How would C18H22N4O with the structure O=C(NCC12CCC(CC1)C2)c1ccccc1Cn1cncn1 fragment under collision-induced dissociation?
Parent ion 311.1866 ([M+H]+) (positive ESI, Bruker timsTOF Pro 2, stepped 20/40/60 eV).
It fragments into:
Large (above 30% of base peak): [242.155 [C16H20NO+]]
Medium (5-30%): [109.102 [C8H13+], 311.187 [C18H23N4O+], 134.061 [C8H8NO+]]
Small (below 5%): [81.070 [C6H9+]]
